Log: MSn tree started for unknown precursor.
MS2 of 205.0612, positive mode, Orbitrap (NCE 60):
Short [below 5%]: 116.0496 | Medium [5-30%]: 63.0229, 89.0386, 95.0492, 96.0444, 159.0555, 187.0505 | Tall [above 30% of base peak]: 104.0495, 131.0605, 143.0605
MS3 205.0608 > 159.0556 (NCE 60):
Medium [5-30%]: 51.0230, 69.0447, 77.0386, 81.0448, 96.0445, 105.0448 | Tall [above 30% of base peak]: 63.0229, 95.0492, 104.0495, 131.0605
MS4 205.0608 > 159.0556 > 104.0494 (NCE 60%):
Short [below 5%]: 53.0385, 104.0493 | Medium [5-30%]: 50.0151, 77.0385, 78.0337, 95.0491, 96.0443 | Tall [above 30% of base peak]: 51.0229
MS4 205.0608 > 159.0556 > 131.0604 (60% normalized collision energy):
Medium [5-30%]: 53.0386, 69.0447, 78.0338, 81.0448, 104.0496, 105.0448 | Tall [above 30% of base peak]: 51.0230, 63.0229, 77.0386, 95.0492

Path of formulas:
C10H9N2O3+ -(CH2O2)-> C9H7N2O+ -(C2HNO)-> C7H6N+
C10H9N2O3+ -(CH2O2)-> C9H7N2O+ -(CO)-> C8H7N2+
Adduct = [M+H]+
Formula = C10H8N2O3
Smiles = O=C(O)c1cc(-n2ccnc2)ccc1O
